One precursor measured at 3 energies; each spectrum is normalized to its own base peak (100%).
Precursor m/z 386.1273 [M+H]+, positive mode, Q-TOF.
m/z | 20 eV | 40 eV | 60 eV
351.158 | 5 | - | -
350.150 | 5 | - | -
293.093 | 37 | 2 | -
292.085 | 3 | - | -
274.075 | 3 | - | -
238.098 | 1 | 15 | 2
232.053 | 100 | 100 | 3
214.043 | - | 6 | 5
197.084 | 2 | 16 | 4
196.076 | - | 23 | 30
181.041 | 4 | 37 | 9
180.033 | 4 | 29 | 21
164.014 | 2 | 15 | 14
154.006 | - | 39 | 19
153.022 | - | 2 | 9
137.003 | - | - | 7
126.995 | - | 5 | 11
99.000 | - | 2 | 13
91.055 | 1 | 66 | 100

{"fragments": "238.098 C14H12N3O+; 232.053 C13H11ClNO+; 196.076 C13H10NO+; 180.033 C8H7ClN3+; 154.006 C7H5ClNO+; 126.995 C6H4ClO+; 99.000 C5H4Cl+", "formula": "C20H20ClN3O3", "smiles": "Clc1ccc(Oc2ccccc2)c(NCc2noc(C3CCOCC3)n2)c1"}
